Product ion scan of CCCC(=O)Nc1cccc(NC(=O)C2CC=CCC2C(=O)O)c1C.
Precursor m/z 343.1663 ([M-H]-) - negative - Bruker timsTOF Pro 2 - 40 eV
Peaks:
   Ion m/z  intensity      label
--------------------------------
   107.050         24     C7H7O-
   121.077         63    C7H9N2-
   147.056         12   C8H7N2O-
   151.040         18    C8H7O3-
   173.108         40  C11H13N2-
   191.119        100 C11H15N2O-
   211.123          3
   217.098         18 C12H13N2O2-
   229.137          2 C14H17N2O-
   299.177          5 C18H23N2O2-
Collision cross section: 189.8
